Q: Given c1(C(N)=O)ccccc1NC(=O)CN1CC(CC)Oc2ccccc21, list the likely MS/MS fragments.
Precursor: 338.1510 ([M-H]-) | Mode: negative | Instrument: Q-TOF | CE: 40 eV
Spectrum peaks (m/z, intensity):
[92.0513, 30] "C6H6N-"; [117.0460, 1000] "C7H5N2-"; [118.0294, 53] "C7H4NO-"; [135.0567, 259] "C7H7N2O-"; [158.0481, 25] "C9H6N2O-"; [159.0571, 125] "C9H7N2O-"
